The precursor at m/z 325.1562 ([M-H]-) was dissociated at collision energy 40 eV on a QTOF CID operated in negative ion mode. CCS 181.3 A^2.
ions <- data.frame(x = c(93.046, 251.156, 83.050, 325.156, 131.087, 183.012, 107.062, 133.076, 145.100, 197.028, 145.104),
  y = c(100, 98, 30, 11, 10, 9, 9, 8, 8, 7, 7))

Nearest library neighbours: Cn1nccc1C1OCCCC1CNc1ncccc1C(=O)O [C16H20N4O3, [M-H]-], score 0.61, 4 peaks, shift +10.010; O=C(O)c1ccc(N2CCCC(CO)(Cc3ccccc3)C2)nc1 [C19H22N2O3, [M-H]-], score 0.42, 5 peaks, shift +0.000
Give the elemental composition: C19H22N2O3
Precursor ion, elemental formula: C19H21N2O3-
Calc. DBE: 10
Output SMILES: O=C(O)c1cccc(N2CCCC(CO)(Cc3ccccc3)C2)n1
